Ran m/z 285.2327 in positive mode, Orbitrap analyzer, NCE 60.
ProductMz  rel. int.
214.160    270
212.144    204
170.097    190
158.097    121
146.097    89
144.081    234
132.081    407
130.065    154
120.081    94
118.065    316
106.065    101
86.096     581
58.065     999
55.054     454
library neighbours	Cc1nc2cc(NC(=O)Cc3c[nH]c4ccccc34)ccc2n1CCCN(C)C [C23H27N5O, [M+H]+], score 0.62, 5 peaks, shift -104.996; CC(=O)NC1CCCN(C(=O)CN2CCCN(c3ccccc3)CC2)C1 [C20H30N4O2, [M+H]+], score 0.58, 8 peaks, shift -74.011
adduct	[M+H]+
formula	C19H28N2
fragments	86.096 C5H12N+; 58.065 C3H8N+; 55.054 C4H7+
diagnostic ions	130.065 = indolylmethyl (quinolinium), 58.065 = dimethyliminium
name	Iprindole
smiles	N(C)(C)CCCn1c2c(c3ccccc31)CCCCCC2
